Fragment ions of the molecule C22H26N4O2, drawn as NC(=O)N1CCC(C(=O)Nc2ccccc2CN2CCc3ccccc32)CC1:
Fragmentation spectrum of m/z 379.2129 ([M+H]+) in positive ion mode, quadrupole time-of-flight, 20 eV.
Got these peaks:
abundant (30-100%)	243.113 [C14H15N2O2+] / 260.140 [C14H18N3O2+] / 379.214 [C22H27N4O2+]
less abundant (5-30%)	318.197 [C21H24N3+] / 336.207 [C21H26N3O+] / 362.187 [C22H24N3O2+]
low abundance (0-5%)	106.066 [C7H8N+] / 112.076 [C6H10NO+] / 146.061 [C9H8NO+] / 225.139 [C15H17N2+] / 245.126
